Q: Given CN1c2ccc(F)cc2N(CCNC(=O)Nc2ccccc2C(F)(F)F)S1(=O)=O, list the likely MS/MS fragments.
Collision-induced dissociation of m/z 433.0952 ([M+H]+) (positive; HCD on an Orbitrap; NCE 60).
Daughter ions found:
**high (above 30% of base peak)** 153.082 / 142.046
**mid (5-30%)** 192.093 / 168.025 / 165.082 / 165.046 / 162.052 / 150.058 / 145.076 / 138.058 / 137.051 / 125.063 / 124.055
**low (below 5%)** 166.053 / 164.074 / 126.071
